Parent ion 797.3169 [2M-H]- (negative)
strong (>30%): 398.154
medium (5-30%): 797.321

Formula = C21H25N3O3S
Instrument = Bruker timsTOF Pro 2
Collision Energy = 20 eV
Ccs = 268.3
